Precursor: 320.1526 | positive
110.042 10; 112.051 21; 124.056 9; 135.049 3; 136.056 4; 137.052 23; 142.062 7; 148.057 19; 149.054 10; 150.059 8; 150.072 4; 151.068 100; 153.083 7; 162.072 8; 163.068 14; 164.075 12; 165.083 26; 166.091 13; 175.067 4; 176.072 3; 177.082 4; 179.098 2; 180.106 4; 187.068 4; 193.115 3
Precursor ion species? [M+H]+
Candidate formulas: C15H18FN5O2 (+2.7 ppm), C14H23ClFN3O2 (-3.0 ppm), C16H27Cl2NO (-5.2 ppm), C12H22FN5O2S (-7.8 ppm), C14H26ClN3OS (-10.0 ppm); 35 CHNOPSFCl formulas within 10 ppm
Best-fit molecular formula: C15H18FN5O2
Which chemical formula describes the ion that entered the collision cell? C15H19FN5O2+
Assign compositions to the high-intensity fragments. 165.083 C9H10FN2+; 163.068 C9H8FN2+; 151.068 C8H8FN2+; 148.057 C9H7FN+; 137.052 C7H6FN2+
Which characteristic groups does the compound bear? amide; aniline nitrogen; benzene ring; aryl fluoride
Q: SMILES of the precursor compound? O=c1n(C)cnn1CC(=O)N1CCCN(C)c2cc(F)ccc21
Which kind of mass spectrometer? Bruker timsTOF Pro 2
CE: 60 eV
